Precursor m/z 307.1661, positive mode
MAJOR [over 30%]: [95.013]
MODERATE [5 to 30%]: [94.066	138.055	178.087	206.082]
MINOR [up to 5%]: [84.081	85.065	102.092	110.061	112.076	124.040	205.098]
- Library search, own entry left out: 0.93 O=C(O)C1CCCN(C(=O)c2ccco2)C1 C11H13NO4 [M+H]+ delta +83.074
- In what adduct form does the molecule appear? [M+H]+
- Give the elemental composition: C16H22N2O4
- What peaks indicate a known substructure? 84.081 = tetrahydropyridinium (piperidine type)
- Substructure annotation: amide; piperidine; furan
- What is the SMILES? C1CCC(CNC(=O)C2CCCN(C(=O)c3ccco3)C2)O1
- Instrument: Bruker timsTOF Pro 2
- Energy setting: 40 eV
- Collision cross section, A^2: 172.3
